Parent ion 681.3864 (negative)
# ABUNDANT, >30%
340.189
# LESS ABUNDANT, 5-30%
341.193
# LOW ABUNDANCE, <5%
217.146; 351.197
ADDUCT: [2M-H]-
NEUTRAL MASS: 341.1964
FORMULA: C17H23N7O
FRAGMENTS: 340.189 C17H22N7O-
SMILES: Cc1c(C(=O)N2CC(c3nc(C4CC4)n[nH]3)C(C3CC3)C2)nnn1C
INSTRUMENT: Bruker timsTOF Pro 2
COLLISION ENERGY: 40 eV
CCS: 255.9
